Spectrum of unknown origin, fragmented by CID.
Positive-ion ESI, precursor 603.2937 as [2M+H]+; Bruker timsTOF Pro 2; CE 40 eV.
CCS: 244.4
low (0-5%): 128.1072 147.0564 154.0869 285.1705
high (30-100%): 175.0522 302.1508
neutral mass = 301.1426
precursor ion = C32H39N6O6+
formula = C16H19N3O3
rdbe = 9
name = rac-6-[(4aR,7aS)-octahydrocyclopenta[b][1,4]oxazine-4-carbonyl]-1-methyl-2,3-dihydro-1H-1,3-benzodiazol-2-one
smiles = Cn1c(=O)[nH]c2ccc(C(=O)N3CCOC4CCCC43)cc21
